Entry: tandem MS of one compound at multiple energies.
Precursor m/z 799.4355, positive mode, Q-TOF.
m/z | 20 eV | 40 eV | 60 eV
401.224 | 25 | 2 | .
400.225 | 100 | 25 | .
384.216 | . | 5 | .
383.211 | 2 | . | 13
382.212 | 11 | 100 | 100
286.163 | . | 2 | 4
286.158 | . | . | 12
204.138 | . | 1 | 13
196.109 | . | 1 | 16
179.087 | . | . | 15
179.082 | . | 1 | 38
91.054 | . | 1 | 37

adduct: [2M+H]+
fragments: 382.212 C22H28N3O3+, 204.138 C13H18NO+, 196.109 C9H14N3O2+, 179.082 C9H11N2O2+, 91.054 C7H7+
formula: C22H29N3O4
smiles: CC1Cc2c(C(=O)N(Cc3ccccc3)CC3(O)CCOCC3)n[nH]c2C(C)O1
